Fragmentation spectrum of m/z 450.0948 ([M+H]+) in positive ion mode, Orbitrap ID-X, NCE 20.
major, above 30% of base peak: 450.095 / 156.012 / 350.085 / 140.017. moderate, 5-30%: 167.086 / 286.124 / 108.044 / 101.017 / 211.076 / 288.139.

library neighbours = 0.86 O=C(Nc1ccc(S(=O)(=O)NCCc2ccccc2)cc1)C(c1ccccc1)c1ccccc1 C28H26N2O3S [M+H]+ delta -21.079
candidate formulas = C16H21Cl2N5O6 (+1.4 ppm), C23H19N3O3S2 (+1.6 ppm), C26H15F4NS (+3.1 ppm), C17H21F2N3O5S2 (-3.4 ppm); 152 CHNOPSFCl formulas within 5 ppm
formula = C23H19N3O3S2
smiles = O=C(Nc1ccc(S(=O)(=O)Nc2nccs2)cc1)C(c1ccccc1)c1ccccc1
